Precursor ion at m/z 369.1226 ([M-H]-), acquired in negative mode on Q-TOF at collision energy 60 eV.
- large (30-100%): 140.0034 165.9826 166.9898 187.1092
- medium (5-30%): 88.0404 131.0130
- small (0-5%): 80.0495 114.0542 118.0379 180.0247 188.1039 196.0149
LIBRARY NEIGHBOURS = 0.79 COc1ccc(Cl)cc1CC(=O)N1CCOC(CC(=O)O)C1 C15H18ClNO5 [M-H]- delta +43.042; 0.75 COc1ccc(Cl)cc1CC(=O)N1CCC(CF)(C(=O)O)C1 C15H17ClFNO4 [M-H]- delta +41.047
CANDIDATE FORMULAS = C17H23ClN2O5 (+0.9 ppm), C15H19F5N2O3 (-4.6 ppm), C13H27N2O6PS (-7.7 ppm); 109 CHNOPSFCl formulas within 10 ppm
FORMULA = C17H23ClN2O5
FRAGMENTS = 187.1092 C8H15N2O3-, 166.9898 C8H4ClO2-, 165.9826 C8H3ClO2-, 140.0034 C7H5ClO-, 131.0130 C8H3O2-, 88.0404 C3H6NO2-
GROUPS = carboxylic acid; amide; methoxy; tertiary amine; benzene ring; morpholine; aryl chloride
SMILES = COc1ccc(Cl)cc1CC(=O)N1CCOC(CN(C)CC(=O)O)C1
